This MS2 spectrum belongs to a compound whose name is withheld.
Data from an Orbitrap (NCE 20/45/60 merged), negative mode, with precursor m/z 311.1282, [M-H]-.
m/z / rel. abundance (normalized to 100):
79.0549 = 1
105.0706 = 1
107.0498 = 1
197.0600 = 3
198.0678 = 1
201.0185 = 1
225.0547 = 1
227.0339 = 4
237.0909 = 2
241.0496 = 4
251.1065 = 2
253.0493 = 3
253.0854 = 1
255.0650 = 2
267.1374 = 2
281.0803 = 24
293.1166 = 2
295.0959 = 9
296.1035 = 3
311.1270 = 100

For [M-H]- the neutral molecule weighs 311.1282 + 1.0073 = 312.1355.
Filtering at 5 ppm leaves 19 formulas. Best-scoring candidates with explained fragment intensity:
C19H20O4 -2.2 ppm, 100%
C10H22FN4O4P -2.5 ppm, 100%
C11H22ClFN4O3 -3.1 ppm, 93%
Candidate C19H20O4 preferred (-2.2 ppm, RDBE 10); candidates such as C10H22FN4O4P achieve the same coverage only with more heteroatom kinds.
What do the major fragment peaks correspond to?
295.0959 C18H15O4-, loss of CH4
281.0803 C17H13O4-, loss of C2H6
241.0496 C14H9O4-, loss of C5H10
227.0339 C13H7O4-, loss of C6H12
197.0600 C13H9O2-, loss of C6H10O2
Here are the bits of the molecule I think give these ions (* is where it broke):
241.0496 *c1c2c(c(O)c3ccc(=O)oc13)C=CC(C)(C)O2
How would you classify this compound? Coumarins and derivatives / Pyranocoumarins
Organism(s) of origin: Clausena excavata, Citrus trifoliata, Paramignya monophylla, Clausena harmandiana, among others
Thus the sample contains nor-Dentatin (C19H20O4), drawn as C=CC(C)(C)c1c2c(c(O)c3ccc(=O)oc13)C=CC(C)(C)O2.
